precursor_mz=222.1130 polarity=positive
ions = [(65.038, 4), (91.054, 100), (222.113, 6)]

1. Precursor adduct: [M+H]+
2. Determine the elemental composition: C12H15NO3
3. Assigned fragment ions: 91.054 C7H7+
4. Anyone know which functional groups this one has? ester; ketone; primary amine; benzene ring
5. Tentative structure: C(=O)(CN)CCC(=O)OCc1ccccc1
6. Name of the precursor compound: benzyl 5-amino-4-oxopentanoate
7. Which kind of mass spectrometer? Orbitrap ID-X
8. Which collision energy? stepped or merged NCE 20/30/60
